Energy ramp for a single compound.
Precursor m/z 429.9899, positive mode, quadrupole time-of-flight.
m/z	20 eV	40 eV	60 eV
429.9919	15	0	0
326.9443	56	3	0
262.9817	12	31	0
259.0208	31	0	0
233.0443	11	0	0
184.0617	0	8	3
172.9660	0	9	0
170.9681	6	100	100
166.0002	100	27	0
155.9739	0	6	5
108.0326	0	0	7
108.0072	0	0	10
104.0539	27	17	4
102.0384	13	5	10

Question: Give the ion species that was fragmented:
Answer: [M+H]+
Question: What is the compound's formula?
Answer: C15H16BrN3O3S2
Question: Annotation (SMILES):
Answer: c1cc(Br)ccc1NC(=O)c1cc(S(=O)(=O)N2CCSCC2)c[nH]1
